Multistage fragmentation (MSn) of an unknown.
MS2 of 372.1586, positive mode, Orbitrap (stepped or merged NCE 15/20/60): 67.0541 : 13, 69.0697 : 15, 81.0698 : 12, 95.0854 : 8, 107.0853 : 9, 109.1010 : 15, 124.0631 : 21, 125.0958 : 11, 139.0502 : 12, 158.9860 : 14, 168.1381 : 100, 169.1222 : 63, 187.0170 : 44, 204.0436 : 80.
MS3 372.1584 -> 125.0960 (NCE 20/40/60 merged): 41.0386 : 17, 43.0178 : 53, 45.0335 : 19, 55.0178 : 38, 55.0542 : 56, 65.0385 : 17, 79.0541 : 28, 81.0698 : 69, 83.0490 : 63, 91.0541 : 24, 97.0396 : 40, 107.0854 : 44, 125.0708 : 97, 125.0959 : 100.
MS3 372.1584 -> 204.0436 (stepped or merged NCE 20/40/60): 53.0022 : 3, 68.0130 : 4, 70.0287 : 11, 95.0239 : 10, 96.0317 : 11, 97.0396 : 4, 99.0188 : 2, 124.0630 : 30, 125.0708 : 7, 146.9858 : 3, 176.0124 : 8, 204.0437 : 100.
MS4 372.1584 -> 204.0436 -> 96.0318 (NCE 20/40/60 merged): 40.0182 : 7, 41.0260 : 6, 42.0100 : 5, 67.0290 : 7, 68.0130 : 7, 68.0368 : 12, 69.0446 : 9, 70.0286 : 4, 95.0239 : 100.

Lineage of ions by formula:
C16H26N3O5S+ -(C8H13N3O4S)-> C8H13O+
C16H26N3O5S+ -(C10H16O2)-> C6H10N3O3S+ -(C2H6NO2S)-> C4H4N2O+
adduct: [M+H]+
formula: C16H25N3O5S
smiles: CC(C)C1CC(CC(=O)NS(=O)(=O)c2cnn3c2OCCC3)CCO1
